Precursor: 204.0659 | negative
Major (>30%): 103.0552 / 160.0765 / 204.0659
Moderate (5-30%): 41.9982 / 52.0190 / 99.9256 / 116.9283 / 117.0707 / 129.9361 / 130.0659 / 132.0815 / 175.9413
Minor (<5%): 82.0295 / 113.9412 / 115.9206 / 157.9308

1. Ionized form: [M-H]-
2. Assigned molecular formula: C11H11NO3
3. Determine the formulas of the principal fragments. 160.0765 C10H10NO-, 130.0659 C9H8N-, 103.0552 C8H7-
4. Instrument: Orbitrap ID-X, MSn scans merged into one pseudo-MS2
5. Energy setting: merged NCE 15/20/40/60
